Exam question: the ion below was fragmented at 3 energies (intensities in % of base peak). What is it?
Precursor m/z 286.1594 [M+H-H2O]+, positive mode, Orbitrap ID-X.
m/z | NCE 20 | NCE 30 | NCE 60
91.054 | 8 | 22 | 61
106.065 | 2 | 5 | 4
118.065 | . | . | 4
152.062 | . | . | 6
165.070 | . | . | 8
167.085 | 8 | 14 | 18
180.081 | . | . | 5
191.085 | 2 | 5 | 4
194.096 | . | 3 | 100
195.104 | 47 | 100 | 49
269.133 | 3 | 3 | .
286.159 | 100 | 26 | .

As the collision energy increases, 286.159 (C21H20N+) gives way to 194.096 (C14H12N+) as the dominant ion.
fragments	195.104 C14H13N+, 194.096 C14H12N+, 167.085 C13H11+, 91.054 C7H7+
formula	C21H21NO
smiles	NC(Cc1ccccc1)C(O)(c1ccccc1)c1ccccc1
